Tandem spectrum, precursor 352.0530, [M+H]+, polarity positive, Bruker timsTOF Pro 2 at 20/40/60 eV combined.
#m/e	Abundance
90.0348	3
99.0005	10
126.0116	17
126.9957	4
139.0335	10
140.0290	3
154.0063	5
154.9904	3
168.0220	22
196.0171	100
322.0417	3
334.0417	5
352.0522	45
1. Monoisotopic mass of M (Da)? 351.0444
2. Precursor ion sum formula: C15H15ClN3O3S+
3. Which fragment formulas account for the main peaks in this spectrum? 334.0417 C15H13ClN3O2S+, 126.9957 C4H3N2OS+, 99.0005 C3H3N2S+, 90.0348 C6H4N+
4. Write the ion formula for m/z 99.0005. C3H3N2S+
5. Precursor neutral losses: H2O (water) to 334.0417
6. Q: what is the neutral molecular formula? C15H14ClN3O3S
7. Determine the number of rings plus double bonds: 10
8. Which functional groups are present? amide, benzene ring, thiazole, aryl chloride
9. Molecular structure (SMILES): CC(=O)Nc1ccc(Cl)c(C(=O)Nc2nc3c(s2)COCC3)c1
